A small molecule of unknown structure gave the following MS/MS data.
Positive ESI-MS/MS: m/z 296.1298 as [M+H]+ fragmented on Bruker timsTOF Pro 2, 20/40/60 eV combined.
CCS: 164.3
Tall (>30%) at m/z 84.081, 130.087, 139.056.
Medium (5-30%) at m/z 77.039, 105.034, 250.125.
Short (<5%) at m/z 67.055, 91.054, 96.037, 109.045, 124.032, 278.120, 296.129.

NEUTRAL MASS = 295.1220
PRECURSOR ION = C15H19FNO4+
FRAGMENTS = 139.056 C8H8FO+, 130.087 C6H12NO2+, 84.081 C5H10N+
DIAGNOSTIC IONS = 109.045 = fluorobenzyl; 77.039 = phenyl
FORMULA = C15H18FNO4
RDBE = 7
GROUPS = carboxylic acid, amide, methoxy, benzene ring, aryl fluoride
SMILES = O=C(O)C1(NC(=O)Cc2ccc(OC)c(F)c2)CCCC1
